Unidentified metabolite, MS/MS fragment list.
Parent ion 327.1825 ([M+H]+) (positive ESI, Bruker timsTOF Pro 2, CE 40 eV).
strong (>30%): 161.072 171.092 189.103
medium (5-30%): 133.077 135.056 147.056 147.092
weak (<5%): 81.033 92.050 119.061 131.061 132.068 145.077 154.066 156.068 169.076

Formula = C18H22N4O2
Groups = amide, methoxy, aniline nitrogen, pyridine, piperidine
Smiles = COc1ncc(C)cc1NC(=O)c1cccnc1N1CCCCC1
